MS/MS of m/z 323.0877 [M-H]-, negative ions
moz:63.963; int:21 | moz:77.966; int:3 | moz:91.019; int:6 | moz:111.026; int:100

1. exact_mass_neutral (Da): 324.0944
2. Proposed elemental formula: C15H17FN2O3S
3. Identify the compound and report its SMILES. CCCS(=O)(=O)NCc1ccc(Oc2cccc(F)c2)nc1
4. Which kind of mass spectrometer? Bruker timsTOF Pro 2
5. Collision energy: 60 eV
6. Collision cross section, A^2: 181.9
